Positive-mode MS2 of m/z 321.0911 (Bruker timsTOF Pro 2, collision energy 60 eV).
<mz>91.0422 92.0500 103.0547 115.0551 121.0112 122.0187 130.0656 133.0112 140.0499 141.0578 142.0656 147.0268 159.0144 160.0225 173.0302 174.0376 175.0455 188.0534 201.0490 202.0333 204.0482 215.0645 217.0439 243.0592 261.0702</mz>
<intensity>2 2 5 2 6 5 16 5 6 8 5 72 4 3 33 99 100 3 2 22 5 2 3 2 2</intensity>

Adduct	[M+H]+
Formula	C15H16N2O4S
Smiles	COC(CNC(=O)c1ccc(-c2cccs2)nc1C)C(=O)O
